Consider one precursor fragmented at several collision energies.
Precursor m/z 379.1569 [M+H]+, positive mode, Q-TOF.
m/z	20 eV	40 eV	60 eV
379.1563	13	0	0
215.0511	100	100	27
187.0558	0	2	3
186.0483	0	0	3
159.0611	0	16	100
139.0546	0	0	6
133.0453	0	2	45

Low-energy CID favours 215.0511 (C13H8FO2+), whereas high-energy CID favours 159.0611 (C11H8F+).
{"fragments": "215.0511 C13H8FO2+, 159.0611 C11H8F+", "formula": "C21H19FN4O2", "smiles": "c1ccnc(N2CCN(C(=O)c3ccc(Oc4ccc(F)cc4)cc3)CC2)n1", "name": "2-{4-[4-(4-fluorophenoxy)benzoyl]piperazin-1-yl}pyrimidine"}
